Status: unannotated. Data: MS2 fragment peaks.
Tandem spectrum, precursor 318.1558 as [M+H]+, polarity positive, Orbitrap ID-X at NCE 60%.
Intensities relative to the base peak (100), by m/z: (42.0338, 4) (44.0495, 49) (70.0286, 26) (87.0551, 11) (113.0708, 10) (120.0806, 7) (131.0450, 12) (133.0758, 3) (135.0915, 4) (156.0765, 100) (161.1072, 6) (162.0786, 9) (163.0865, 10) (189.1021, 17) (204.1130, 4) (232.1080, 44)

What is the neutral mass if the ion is [M+H]+? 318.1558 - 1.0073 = 317.1485 Da.
17 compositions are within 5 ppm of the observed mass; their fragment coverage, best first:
C15H19N5O3 -0.8 ppm, 100%
C9H20N9O2P +2.4 ppm, 96%
C12H20FN5O4 -4.4 ppm, 79%
Best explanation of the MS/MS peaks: C15H19N5O3 (-0.8 ppm, RDBE 9).
Fragment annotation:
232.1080 C12H14N3O2+, loss of C3H6N2O
189.1021 C11H13N2O+, loss of C4H7N3O2
156.0765 C6H10N3O2+, loss of C9H10N2O
70.0286 C3H4NO+, loss of C12H16N4O2
44.0495 C2H6N+, loss of C13H14N4O3
Substructure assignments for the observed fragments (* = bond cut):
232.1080 *C(=O)NCCn1nc(C)c(-c2ccco2)c1C
189.1021 *CCn1nc(C)c(-c2ccco2)c1C
156.0765 *CCNC(=O)N1CCNC1=O
Confirmed: Cc1nn(CCNC(=O)N2CCNC2=O)c(C)c1-c1ccco1 (C15H19N5O3).
